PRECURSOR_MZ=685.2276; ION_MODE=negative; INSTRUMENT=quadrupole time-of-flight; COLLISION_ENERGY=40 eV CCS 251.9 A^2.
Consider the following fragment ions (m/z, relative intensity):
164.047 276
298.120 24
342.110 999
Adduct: [2M-H]-
Neutral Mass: 343.1168
Formula: C17H17N3O5
Name: 3-[(5-carbamoylpyridin-2-yl)formamido]-3-(4-methoxyphenyl)propanoic acid
Smiles: COc1ccc(C(CC(=O)O)NC(=O)c2ccc(C(N)=O)cn2)cc1
